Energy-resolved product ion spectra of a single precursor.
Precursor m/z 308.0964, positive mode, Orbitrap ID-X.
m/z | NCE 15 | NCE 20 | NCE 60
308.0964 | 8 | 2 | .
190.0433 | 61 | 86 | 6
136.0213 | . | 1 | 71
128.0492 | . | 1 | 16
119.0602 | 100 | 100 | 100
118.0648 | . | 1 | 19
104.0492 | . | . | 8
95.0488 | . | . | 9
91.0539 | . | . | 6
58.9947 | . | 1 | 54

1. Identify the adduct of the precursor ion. [M+H]+
2. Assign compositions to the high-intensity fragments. 190.0433 C9H8N3S+, 119.0602 C7H7N2+
3. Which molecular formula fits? C16H13N5S
4. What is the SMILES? c1ccc(Nc2nnc(Cn3cnc4ccccc43)s2)cc1
